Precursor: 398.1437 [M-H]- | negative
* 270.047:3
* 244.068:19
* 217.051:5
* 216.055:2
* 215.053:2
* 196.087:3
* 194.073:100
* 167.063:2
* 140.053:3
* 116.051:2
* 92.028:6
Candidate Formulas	C20H19F2N5O2 (+0.7 ppm), C13H30N5O3PS2 (-4.5 ppm), C20H24F3NO2S (+7.5 ppm), C18H27ClN3O3P (+7.8 ppm), C14H26FN3O7S (+8.6 ppm); 113 CHNOPSFCl formulas within 10 ppm
Formula	C20H19F2N5O2
Fragments	244.068 C13H8F2N3-, 217.051 C13H5N4-, 194.073 C12H8N3-
Smiles	O=C1CC(CNC(=O)c2cnn3c(C(F)F)cc(-c4ccccc4)nc23)CCN1
Name	7-(difluoromethyl)-N-[(2-oxopiperidin-4-yl)methyl]-5-phenylpyrazolo[1,5-a]pyrimidine-3-carboxamide
Instrument	Bruker timsTOF Pro 2
Collision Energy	60 eV
Ccs	193.4
